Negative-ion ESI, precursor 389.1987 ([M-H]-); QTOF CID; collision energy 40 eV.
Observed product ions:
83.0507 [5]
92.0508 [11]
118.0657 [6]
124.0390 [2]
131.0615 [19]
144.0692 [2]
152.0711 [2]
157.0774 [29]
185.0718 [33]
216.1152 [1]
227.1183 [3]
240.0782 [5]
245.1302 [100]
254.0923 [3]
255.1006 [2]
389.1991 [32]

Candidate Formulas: C17H31ClF4N2O (-0.3 ppm), C14H28FN8O2P (+0.7 ppm), C23H26N4O2 (+1.0 ppm), C18H32FN2O4P (-6.1 ppm), C10H28F2N10O2S (-6.6 ppm); 76 CHNOPSFCl formulas within 10 ppm
Formula: C23H26N4O2
Precursor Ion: C23H25N4O2-
Fragments: 245.1302 C14H17N2O2-, 240.0782 C13H10N3O2-, 185.0718 C11H9N2O-, 157.0774 C10H9N2-, 131.0615 C8H7N2-, 118.0657 C8H8N-, 92.0508 C6H6N-, 83.0507 C5H7O-
Smiles: Cc1cccc2[nH]c(CCC(=O)N(C)C3CCCN(c4ccccc4)C3=O)nc12
